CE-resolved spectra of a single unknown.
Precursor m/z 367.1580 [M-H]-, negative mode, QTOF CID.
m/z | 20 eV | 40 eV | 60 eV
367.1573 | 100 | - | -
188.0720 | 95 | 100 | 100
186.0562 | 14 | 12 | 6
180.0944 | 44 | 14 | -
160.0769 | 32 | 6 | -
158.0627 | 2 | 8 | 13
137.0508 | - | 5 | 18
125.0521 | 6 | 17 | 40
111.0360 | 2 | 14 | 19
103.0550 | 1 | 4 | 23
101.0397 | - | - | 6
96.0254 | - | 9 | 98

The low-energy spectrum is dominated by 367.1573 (C20H20FN4O2-), the high-energy spectrum by 188.0720 (C11H10NO2-).
1. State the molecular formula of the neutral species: C20H21FN4O2
2. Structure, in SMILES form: CN1CC(C(=O)N2CCN(c3cncc(F)c3)CC2)c2ccccc2C1=O
